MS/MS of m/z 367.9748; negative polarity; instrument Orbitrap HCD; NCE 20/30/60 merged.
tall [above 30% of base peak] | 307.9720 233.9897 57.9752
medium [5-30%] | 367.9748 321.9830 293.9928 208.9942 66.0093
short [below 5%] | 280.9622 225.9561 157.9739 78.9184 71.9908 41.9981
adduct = [M-H]-
neutral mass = 368.9831
precursor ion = C14H11ClN3OS3-
fragments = 307.9720 C12H7ClN3OS2-; 208.9942 C9H6ClN2S-; 57.9752 CNS-
formula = C14H12ClN3OS3
rdbe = 10
groups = amide, thioether, benzene ring, thiazole, aryl chloride
name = N-[4-(4-chlorophenyl)-1,3-thiazol-2-yl]-2-(4,5-dihydro-1,3-thiazol-2-ylsulfanyl)acetamide
smiles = O=C(CSC1=NCCS1)Nc1nc(-c2ccc(Cl)cc2)cs1
